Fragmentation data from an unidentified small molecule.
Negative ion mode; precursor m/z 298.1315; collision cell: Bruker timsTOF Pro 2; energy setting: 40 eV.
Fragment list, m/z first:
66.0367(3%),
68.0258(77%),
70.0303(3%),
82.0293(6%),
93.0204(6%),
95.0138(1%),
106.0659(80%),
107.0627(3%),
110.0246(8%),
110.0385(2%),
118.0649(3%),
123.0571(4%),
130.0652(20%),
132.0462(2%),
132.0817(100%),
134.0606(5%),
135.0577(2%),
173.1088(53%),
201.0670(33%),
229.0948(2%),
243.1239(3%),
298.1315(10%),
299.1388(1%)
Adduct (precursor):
[M-H]-
Molecular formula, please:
C15H17N5O2
Propose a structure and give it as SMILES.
Cc1ccc(N2CCCC(NC(=O)c3c[nH]nn3)C2=O)cc1
So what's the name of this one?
N-[1-(4-methylphenyl)-2-oxopiperidin-3-yl]-1H-1,2,3-triazole-4-carboxamide
